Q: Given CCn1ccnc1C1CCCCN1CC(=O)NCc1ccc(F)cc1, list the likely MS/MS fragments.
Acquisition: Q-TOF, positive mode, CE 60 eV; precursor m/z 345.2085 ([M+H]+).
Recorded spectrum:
large: 96.081 [C6H10N+],109.045 [C7H6F+] | medium: 69.046 [C3H5N2+],97.078 | small: 68.050 [C4H6N+],80.051,81.058,94.066
